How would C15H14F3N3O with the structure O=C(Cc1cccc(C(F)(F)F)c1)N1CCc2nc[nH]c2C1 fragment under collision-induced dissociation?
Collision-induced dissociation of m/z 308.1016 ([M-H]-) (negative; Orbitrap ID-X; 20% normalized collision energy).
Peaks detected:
```
41.9980 / 0.52 = CNO-
93.0451 / 0.14
122.0720 / 0.34 = C6H8N3-
148.0513 / 0.40 = C7H6N3O-
185.0216 / 0.16 = C9H4F3O-
202.0480 / 0.33 = C9H7F3NO-
308.1019 / 1.00 = C15H13F3N3O-
```
